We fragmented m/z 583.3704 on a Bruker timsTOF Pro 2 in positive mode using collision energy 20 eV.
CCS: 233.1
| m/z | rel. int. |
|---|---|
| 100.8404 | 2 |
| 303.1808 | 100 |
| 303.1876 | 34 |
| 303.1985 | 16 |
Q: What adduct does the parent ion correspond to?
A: [2M+Na]+
Q: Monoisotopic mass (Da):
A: 280.1899
Q: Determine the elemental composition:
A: C14H24N4O2
